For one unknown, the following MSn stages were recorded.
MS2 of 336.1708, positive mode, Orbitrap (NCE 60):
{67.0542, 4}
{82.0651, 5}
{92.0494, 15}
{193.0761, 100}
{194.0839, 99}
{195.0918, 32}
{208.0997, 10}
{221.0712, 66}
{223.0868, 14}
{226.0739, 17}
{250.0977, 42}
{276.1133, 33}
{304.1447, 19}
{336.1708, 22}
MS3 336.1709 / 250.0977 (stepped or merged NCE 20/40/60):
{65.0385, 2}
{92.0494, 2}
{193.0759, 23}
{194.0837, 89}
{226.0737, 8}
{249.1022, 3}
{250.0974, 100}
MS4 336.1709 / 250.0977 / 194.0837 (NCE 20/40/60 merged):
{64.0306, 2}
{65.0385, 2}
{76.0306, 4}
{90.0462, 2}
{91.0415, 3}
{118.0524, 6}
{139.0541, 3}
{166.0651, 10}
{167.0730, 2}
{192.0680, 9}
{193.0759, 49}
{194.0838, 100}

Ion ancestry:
C20H22N3O2+, minus C5H10O gives C15H12N3O+, minus C2H2NO gives C13H10N2+
How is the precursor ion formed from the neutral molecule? [M+H]+. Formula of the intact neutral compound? C20H21N3O2. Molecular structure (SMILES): COC1CCCN(C(=O)c2ccc(-n3cnc4ccccc43)cc2)C1. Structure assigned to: 1-[4-(3-methoxypiperidine-1-carbonyl)phenyl]-1H-1,3-benzodiazole.
